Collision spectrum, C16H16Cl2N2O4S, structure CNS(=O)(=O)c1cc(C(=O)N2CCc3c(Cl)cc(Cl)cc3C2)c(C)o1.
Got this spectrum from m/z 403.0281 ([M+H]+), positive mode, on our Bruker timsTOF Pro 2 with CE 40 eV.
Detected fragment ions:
{mz:97.029 ab:6.8, mz:109.029 ab:24.4 = C6H5O2+, mz:125.023 ab:4.9, mz:149.016 ab:3.7 = C9H6Cl+, mz:150.023 ab:7.7, mz:184.993 ab:11.3 = C9H7Cl2+, mz:193.029 ab:12.2, mz:202.018 ab:100.0 = C9H10Cl2N+, mz:227.999 ab:10.0 = C10H8Cl2NO+}
